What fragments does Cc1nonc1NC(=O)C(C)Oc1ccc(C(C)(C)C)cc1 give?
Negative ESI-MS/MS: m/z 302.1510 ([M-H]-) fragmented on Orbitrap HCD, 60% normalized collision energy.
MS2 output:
mz <- c(149.0965, 41.9980, 111.0195, 133.0653, 67.0296, 95.0245, 173.1077)
intensity <- c(100, 33, 21, 12, 6, 4, 2)
